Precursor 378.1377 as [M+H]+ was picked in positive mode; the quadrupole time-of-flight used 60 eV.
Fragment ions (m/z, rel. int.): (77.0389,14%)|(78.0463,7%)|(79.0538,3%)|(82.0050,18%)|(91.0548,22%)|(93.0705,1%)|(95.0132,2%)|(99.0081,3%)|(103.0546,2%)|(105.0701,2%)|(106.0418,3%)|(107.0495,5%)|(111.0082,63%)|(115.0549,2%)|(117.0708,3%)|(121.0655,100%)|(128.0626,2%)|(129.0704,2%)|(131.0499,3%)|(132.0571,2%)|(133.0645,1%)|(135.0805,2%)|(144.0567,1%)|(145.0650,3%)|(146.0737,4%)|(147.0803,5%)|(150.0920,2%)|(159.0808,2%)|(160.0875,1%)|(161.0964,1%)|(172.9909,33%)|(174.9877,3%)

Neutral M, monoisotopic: 377.1297
What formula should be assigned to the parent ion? C19H24NO5S+
Assigned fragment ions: 172.9909 C6H5O4S+; 121.0655 C8H9O+; 91.0548 C7H7+; 78.0463 C6H6+; 77.0389 C6H5+
Note: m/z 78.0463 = C6H6+
How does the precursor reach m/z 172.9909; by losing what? C13H19NO
Substructure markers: 121.0655 = methoxybenzyl, 107.0495 = hydroxybenzyl, 91.0548 = benzyl/tropylium, 77.0389 = phenyl
What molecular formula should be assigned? C19H23NO5S
Ring/double-bond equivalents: 9
What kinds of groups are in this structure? amide; methoxy; benzene ring; piperidine; furan
Molecular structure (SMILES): COc1ccc(CC2CCN(C(=O)c3ccc(S(C)(=O)=O)o3)CC2)cc1
